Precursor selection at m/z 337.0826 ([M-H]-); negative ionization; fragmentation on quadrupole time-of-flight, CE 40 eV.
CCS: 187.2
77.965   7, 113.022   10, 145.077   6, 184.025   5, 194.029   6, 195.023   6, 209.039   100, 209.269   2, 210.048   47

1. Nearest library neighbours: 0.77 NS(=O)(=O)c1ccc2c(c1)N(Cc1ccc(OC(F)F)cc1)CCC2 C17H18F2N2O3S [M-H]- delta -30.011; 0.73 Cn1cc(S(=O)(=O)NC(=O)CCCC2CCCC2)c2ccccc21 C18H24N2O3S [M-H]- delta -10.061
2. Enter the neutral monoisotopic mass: 338.0901
3. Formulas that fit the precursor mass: C16H16F2N2O2S (-0.5 ppm), C13H14F4N2O4 (+2.7 ppm), C15H21ClF2O2S (-5.9 ppm), C13H18Cl2F2N4 (+6.6 ppm); 98 CHNOPSFCl formulas within 10 ppm
4. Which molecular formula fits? C16H16F2N2O2S
5. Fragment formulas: 210.048 C9H10N2O2S-; 209.039 C9H9N2O2S-; 195.023 C8H7N2O2S-; 113.022 C6H3F2-; 77.965 NO2S-
6. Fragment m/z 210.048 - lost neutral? C7H5F2
7. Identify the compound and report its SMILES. N1(Cc2cc(F)cc(F)c2)CCCc2ccc(S(N)(=O)=O)cc21
